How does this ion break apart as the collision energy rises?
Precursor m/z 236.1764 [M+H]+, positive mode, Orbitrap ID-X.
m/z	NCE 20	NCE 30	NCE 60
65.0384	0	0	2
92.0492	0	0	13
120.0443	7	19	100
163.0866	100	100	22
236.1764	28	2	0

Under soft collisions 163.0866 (C9H11N2O+) leads; under hard collisions 120.0443 (C7H6NO+) leads.
Fragment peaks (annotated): 163.0866 C9H11N2O+; 120.0443 C7H6NO+; 92.0492 C6H6N+. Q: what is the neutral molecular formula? C13H21N3O. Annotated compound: Procainamide. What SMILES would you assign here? N(CC)(CC)CCNC(=O)c1ccc(N)cc1.
